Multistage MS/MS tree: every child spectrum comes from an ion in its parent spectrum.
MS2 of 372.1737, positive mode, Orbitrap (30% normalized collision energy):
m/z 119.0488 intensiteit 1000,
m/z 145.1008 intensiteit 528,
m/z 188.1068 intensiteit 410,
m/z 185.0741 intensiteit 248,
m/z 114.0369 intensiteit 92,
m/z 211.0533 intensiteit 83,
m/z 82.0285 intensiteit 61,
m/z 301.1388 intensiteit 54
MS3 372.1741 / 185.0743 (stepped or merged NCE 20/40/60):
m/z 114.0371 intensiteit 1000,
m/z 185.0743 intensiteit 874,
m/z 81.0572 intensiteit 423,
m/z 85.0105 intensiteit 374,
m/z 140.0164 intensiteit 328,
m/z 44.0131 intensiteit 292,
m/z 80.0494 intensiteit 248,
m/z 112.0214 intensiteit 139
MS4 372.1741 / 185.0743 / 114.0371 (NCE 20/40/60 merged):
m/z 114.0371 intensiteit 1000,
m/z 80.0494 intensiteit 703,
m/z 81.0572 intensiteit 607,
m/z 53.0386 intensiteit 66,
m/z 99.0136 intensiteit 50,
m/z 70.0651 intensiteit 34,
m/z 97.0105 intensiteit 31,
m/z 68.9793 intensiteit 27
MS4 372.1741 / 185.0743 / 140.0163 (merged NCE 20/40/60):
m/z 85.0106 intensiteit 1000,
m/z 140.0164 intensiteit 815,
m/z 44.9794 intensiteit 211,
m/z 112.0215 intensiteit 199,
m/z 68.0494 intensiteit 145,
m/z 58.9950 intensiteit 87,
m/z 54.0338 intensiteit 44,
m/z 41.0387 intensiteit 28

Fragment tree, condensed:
C20H26N3O2S+, minus C12H13NO gives C8H13N2OS+, minus C3H5NO gives C5H8NS+
C20H26N3O2S+, minus C12H13NO gives C8H13N2OS+, minus C2H7N gives C6H6NOS+
Q: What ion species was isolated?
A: [M+H]+
Q: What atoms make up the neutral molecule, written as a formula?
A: C20H25N3O2S
Q: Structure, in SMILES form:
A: CCNC(=O)c1cc(NC(=O)N2CCCC2c2cccc(C)c2)c(C)s1
